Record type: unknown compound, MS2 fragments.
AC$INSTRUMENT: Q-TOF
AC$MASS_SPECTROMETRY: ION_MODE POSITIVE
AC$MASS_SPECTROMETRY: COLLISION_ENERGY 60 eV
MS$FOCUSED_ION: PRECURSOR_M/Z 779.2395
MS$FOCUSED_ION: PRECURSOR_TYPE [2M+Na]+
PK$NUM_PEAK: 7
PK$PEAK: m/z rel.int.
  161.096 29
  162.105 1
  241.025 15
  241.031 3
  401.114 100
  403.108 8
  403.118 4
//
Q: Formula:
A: C18H22N2O5S
Q: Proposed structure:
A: COc1ccc(C(NC(=O)c2ccc(CNS(C)(=O)=O)o2)C2CC2)cc1
